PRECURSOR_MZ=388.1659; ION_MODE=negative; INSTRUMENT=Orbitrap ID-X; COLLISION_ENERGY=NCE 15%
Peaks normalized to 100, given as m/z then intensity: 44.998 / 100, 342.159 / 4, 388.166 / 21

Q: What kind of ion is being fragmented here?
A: [M+HCOO]-
Q: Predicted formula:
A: C14H25N5O3S
Q: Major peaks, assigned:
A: 342.159 C14H24N5O3S-
Q: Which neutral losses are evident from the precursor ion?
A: CH2O2 (formic acid from the adduct) to 342.159
Q: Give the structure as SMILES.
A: Cc1c(C(C)NC(=O)NC2CCN(S(C)(=O)=O)CC2)cnn1C
